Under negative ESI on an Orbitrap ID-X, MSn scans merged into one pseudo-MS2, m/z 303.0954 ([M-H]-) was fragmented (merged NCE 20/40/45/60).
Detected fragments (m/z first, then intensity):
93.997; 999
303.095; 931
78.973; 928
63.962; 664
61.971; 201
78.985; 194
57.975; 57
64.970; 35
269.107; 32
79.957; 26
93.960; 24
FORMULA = C11H20N4O2S2
SMILES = CC(C)c1nsc(CN2CCC(NS(C)(=O)=O)C2)n1
